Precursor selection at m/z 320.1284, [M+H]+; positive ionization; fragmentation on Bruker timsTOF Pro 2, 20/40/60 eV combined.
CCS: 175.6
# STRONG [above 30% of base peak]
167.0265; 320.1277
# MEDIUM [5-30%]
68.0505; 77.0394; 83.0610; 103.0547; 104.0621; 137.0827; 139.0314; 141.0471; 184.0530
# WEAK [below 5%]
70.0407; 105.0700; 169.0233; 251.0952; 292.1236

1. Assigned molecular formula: C15H18ClN5O
2. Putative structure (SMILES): Cc1cc(Cl)c(C(=O)NC2CNCC2n2ccnn2)cc1C
